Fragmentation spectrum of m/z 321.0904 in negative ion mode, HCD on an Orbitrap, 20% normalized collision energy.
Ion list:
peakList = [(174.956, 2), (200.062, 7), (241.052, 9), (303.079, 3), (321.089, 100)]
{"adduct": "[M-H]-", "formula": "C16H11FN6O", "precursor_ion": "C16H10FN6O-", "rdbe": "14", "groups": "amide, benzene ring, aryl fluoride", "smiles": "c1(C(=O)NNc2nc3cc(F)ccc3n3cccc23)cnccn1"}
